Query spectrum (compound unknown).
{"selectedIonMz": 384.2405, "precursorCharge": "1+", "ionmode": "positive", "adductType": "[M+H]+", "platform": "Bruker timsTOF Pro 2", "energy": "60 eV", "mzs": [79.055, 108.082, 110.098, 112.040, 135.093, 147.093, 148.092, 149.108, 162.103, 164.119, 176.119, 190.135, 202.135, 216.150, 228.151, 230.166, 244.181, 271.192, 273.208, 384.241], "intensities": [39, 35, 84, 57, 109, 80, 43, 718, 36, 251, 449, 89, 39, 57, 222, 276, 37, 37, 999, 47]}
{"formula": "C21H29N5O2", "smiles": "Cc1nc2c(c(N3CC4CN(C(=O)C5CCNC5=O)CC4(C)C3)n1)CCCC2"}
